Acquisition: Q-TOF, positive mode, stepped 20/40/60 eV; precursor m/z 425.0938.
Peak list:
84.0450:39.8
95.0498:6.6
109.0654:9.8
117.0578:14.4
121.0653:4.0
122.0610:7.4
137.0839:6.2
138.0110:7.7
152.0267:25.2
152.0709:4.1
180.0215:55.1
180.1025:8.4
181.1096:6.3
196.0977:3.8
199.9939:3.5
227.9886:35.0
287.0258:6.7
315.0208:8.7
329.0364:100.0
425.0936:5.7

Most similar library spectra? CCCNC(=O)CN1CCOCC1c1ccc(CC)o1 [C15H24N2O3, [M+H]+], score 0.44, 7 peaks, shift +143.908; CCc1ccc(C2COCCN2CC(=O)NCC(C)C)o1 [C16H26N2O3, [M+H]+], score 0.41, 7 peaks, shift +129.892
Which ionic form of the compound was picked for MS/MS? [M+H]+
What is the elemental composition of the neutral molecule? C19H21ClN2O5S
Which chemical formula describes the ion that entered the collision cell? C19H22ClN2O5S+
Which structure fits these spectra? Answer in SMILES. CCc1ccc(C2COCCN2S(=O)(=O)c2cc3c(cc2Cl)CCC(=O)N3)o1
